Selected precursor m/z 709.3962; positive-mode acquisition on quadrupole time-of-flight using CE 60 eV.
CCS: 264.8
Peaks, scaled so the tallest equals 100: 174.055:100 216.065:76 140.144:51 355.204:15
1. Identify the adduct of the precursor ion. [2M+H]+
2. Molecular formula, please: C21H26N2O3
3. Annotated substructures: amide, imide, benzene ring, piperidine
4. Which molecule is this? 2-[3-(decahydroquinolin-1-yl)-3-oxopropyl]-5-methyl-2,3-dihydro-1H-isoindole-1,3-dione
5. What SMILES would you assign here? Cc1ccc2c(c1)C(=O)N(CCC(=O)N1CCCC3CCCCC31)C2=O
